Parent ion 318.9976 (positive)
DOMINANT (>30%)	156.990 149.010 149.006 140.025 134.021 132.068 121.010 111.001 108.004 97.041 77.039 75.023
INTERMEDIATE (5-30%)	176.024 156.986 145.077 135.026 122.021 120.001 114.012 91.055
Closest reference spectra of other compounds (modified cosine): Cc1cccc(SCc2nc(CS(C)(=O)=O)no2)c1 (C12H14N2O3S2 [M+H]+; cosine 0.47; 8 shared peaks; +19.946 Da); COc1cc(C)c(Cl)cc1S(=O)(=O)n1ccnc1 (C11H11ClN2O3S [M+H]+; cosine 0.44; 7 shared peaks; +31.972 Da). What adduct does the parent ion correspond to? [M+H]+. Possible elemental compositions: C11H11ClN2O3S2 (+1.1 ppm), C9H7F5N2OS2 (-5.3 ppm), C9H10ClF2O6P (+10.0 ppm); 91 CHNOPSFCl formulas within 10 ppm. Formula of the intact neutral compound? C11H11ClN2O3S2. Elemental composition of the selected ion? C11H12ClN2O3S2+. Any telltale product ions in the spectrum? 77.039 = phenyl. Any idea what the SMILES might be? CS(=O)(=O)Cc1noc(CSc2cccc(Cl)c2)n1. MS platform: Bruker timsTOF Pro 2. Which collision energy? 60 eV. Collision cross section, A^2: 162.4.
